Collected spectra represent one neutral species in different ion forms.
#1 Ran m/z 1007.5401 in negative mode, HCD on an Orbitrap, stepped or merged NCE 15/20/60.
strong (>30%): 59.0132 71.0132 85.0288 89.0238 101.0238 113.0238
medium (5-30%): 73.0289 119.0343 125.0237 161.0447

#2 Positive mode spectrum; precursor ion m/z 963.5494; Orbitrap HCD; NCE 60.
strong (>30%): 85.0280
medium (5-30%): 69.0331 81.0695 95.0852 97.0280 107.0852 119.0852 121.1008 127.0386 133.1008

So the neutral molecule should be 962.5419 from 1007.5401 as [M+HCOO]-; 962.5421 from 963.5494 as [M+H]+.
FORMULA: C48H82O19
FRAGMENTS: from the [M+HCOO]- precursor, 113.0238 C5H5O3-, 101.0238 C4H5O3-, 89.0238 C3H5O3-, 71.0132 C3H3O2-, 59.0132 C2H3O2-
CLASS: Lipids and lipid-like molecules / Steroids and steroid derivatives
NAME: Mogroside III A1
SMILES: CC(CCC(OC1OC(COC2OC(CO)C(O)C(O)C2O)C(O)C(O)C1OC1OC(CO)C(O)C(O)C1O)C(C)(C)O)C1CCC2(C)C3CC=C4C(CCC(O)C4(C)C)C3(C)C(O)CC12C
